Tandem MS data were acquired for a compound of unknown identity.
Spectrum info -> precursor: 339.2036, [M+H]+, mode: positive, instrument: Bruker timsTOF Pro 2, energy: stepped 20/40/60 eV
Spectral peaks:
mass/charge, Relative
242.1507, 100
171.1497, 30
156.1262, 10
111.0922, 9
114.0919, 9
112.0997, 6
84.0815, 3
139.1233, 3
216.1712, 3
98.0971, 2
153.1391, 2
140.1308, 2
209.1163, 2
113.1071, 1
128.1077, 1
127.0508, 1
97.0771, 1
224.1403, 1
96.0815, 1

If [M+H]+ is correct, the neutral compound is 339.2036 - 1.0073 = 338.1963 Da.
Searched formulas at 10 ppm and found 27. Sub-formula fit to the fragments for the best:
C16H26N4O4 +2.7 ppm, 95%
C14H28F2N4OS +3.4 ppm, 92%
C10H27N8O3P +5.8 ppm, 95%
Result: C16H26N4O4 (+2.7 ppm, RDBE 6). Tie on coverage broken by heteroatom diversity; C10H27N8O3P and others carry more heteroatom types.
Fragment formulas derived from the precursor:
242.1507 C11H20N3O3+, loss of C5H7NO
171.1497 C9H19N2O+, loss of C7H8N2O3
156.1262 C8H16N2O+, loss of C8H11N2O3
114.0919 C6H12NO+, loss of C10H15N3O3
111.0922 C6H11N2+, loss of C10H16N2O4
Annotation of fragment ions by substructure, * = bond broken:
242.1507 *C(=O)NC(=O)CN1CCN(CC(C)O)CC1C
171.1497 *CN1CCN(CC(C)O)CC1C
156.1262 *N1CCN(CC(C)O)CC1C
These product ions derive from CC(O)CN1CCN(CC(=O)NC(=O)NCc2ccco2)C(C)C1, molecular formula C16H26N4O4.
Stereochemistry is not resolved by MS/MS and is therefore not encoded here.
